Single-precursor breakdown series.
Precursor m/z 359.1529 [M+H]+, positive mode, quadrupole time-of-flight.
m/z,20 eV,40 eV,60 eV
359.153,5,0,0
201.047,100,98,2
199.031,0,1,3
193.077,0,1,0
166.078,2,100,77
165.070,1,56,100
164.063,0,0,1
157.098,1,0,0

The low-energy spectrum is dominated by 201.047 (C13H10Cl+), the high-energy spectrum by 165.070 (C13H9+).
Q: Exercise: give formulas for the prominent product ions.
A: 201.047 C13H10Cl+; 166.078 C13H10+; 165.070 C13H9+
Q: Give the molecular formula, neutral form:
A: C20H23ClN2O2
Q: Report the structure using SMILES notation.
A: N1(CCC(=O)O)CCN(C(c2ccccc2)c2ccccc2Cl)CC1
